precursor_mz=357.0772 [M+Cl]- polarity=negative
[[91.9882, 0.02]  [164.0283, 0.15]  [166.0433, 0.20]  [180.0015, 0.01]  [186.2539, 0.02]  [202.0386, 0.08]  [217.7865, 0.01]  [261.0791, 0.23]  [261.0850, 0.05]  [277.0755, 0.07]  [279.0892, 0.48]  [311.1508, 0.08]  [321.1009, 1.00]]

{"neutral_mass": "322.1084", "formula": "C16H19ClN2O3", "precursor_ion": "C16H19Cl2N2O3-", "fragments": "321.1009 C16H18ClN2O3-, 279.0892 C14H16ClN2O2-, 261.0791 C14H14ClN2O-", "smiles": "C(=O)(NC1(c2cccc(Cl)c2)CC1)C1CC(O)CN1C(C)=O", "name": "(2R,4R)-1-acetyl-N-[1-(3-chlorophenyl)cyclopropyl]-4-hydroxypyrrolidine-2-carboxamide", "instrument": "Bruker timsTOF Pro 2", "collision_energy": "20/40/60 eV combined", "ccs": "261.7"}
